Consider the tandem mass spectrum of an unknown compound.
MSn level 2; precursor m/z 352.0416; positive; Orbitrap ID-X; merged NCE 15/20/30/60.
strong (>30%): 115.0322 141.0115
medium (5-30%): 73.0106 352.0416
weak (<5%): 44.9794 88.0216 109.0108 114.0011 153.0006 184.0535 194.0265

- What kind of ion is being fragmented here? [M+H]+
- Molecular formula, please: C14H13N3O4S2
- Title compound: meloxicam
- SMILES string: O=C(Nc1ncc(C)s1)C1=C(O)c2ccccc2S(=O)(=O)N1C
